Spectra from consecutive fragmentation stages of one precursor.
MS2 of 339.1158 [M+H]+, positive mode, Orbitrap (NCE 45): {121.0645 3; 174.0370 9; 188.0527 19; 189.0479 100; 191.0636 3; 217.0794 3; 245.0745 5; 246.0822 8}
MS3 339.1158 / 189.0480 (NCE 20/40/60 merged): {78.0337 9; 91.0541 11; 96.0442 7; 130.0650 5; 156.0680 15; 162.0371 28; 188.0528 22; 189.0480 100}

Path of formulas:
C19H19N2O2S+, minus C9H10O2 gives C10H9N2S+
Formula: C19H18N2O2S
Smiles: CC(Oc1ccccc1)C(=O)NCc1cncc(-c2cccs2)c1
